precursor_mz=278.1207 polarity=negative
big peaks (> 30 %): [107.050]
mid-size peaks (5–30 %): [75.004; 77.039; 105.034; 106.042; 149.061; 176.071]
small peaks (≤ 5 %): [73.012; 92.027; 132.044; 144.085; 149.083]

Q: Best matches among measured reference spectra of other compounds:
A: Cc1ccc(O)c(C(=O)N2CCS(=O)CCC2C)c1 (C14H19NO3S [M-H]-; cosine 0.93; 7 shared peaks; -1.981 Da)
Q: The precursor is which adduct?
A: [M-H]-
Q: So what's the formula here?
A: C15H21NO2S
Q: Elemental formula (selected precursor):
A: C15H20NO2S-
Q: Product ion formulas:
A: 107.050 C7H7O-; 106.042 C7H6O-; 105.034 C7H5O-
Q: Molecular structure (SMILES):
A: N1(C(=O)c2cc(C)ccc2O)CCSC(C)(C)CC1
Q: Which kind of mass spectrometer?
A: Bruker timsTOF Pro 2
Q: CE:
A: 60 eV
Q: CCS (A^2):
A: 166.7
